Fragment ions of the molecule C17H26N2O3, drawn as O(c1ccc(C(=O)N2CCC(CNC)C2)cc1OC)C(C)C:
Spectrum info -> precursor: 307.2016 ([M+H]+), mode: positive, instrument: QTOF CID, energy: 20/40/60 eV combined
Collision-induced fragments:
strong (>30%): 151.040 [C8H7O3+] 193.087 [C11H13O3+]
medium (5-30%): 108.022 123.045 [C7H7O2+] 307.202 [C17H27N2O3+]
weak (<5%): 77.040 [C6H5+] 93.035 [C6H5O+]
